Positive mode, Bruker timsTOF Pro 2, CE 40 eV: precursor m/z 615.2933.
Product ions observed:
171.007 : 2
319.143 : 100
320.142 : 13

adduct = [2M+Na]+
formula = C18H20N2O2
smiles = CCC(Nc1ccc2c(c1)C(=O)NC2)c1ccc(OC)cc1
